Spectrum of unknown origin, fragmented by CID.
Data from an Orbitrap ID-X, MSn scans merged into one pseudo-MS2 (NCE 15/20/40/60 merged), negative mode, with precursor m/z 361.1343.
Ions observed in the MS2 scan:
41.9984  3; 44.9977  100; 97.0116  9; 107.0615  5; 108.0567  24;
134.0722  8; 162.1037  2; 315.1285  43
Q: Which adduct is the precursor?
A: [M+HCOO]-
Q: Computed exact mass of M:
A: 316.1358
Q: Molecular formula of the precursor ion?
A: C17H21N4O3S-
Q: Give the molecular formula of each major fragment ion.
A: 315.1285 C16H19N4OS-; 134.0722 C7H8N3-; 108.0567 C5H6N3-; 107.0615 C6H7N2-; 97.0116 C5H5S-
Q: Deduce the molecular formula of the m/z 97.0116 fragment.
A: C5H5S-
Q: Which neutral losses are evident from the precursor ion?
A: CH2O2 (formic acid from the adduct) to 315.1285
Q: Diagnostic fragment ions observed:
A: 41.9984 = cyanate
Q: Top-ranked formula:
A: C16H20N4OS
Q: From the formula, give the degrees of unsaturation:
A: 9
Q: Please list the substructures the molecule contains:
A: amide; piperidine; thiophene; pyrimidine
Q: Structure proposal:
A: Cc1csc(C(=O)N2CCC(Nc3cc(C)ncn3)CC2)c1
